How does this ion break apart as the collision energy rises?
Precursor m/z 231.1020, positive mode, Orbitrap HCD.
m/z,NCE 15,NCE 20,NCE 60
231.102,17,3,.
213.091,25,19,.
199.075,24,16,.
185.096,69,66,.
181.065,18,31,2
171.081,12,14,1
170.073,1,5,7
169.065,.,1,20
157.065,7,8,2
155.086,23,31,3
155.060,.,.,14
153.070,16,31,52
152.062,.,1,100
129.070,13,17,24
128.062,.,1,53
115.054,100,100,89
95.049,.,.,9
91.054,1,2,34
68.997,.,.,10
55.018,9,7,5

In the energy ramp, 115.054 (C9H7+) starts as the base peak and 152.062 (C12H8+) ends as it.
What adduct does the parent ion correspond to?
[M+H]+
Which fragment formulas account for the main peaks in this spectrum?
213.091 C14H13O2+; 199.075 C13H11O2+; 185.096 C13H13O+; 181.065 C13H9O+; 171.081 C12H11O+; 169.065 C12H9O+; 155.086 C12H11+; 153.070 C12H9+
Based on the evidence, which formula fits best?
C14H14O3
Which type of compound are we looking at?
Kavalactones
Compound:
Kawain
Structure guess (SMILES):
COC1=CC(=O)OC(C=Cc2ccccc2)C1
State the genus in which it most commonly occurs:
Piper
